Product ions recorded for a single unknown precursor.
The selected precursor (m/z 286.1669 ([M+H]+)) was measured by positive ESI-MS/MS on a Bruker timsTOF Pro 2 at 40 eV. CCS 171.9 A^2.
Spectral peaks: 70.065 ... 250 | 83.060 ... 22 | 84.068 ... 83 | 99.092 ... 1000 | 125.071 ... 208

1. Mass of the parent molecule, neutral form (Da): 285.1590
2. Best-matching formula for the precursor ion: C15H20N5O+
3. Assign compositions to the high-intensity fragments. 125.071 C6H9N2O+, 99.092 C5H11N2+, 84.068 C4H8N2+, 70.065 C4H8N+
4. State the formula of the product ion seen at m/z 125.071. C6H9N2O+
5. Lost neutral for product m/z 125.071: C9H11N3
6. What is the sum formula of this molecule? C15H19N5O
7. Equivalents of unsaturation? 9
8. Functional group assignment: amide, secondary amine, tertiary amine, benzene ring, piperazine, pyrazole
9. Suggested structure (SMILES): CN1CCNCC1C(=O)Nc1c[nH]nc1-c1ccccc1
